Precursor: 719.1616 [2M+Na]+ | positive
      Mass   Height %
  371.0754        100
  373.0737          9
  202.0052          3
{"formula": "C16H14F2N4OS", "instrument": "Bruker timsTOF Pro 2", "collision_energy": "40 eV", "ccs": "241.0"}
